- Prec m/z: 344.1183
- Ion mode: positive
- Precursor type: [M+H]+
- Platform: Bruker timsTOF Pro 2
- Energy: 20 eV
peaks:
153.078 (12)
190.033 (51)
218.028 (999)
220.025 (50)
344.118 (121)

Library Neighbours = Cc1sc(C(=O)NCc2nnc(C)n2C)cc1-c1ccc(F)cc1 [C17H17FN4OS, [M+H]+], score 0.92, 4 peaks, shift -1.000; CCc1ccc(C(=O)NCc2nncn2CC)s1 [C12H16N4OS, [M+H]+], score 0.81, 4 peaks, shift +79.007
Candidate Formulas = C10H16F3N5O5 (+2.0 ppm), C16H17N5O2S (+2.1 ppm), C13H15F2N5O4 (+5.3 ppm), C10H20Cl2FN7O (+5.8 ppm), C20H19ClFNO (-8.4 ppm); 73 CHNOPSFCl formulas within 10 ppm
Formula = C16H17N5O2S
Precursor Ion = C16H18N5O2S+
Fragments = 218.028 C11H8NO2S+; 190.033 C10H8NOS+
Smiles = COc1ccc(-c2ncc(C(=O)N(C)Cc3ncnn3C)s2)cc1
